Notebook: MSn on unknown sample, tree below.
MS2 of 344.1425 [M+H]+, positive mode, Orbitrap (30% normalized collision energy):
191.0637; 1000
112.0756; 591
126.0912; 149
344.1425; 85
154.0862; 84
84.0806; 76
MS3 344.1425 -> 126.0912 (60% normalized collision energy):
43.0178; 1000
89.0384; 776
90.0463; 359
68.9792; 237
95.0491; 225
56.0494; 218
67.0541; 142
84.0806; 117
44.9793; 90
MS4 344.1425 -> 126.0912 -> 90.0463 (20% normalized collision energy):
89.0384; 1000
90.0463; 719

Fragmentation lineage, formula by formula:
C18H22N3O2S+ -(C11H10N2OS)-> C7H12NO+ -(H6NO)-> C7H6+
{"formula": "C18H21N3O2S", "smiles": "C(=O)(Nc1nc(-c2ccccc2C)cs1)C1CCN(C(C)=O)CC1"}
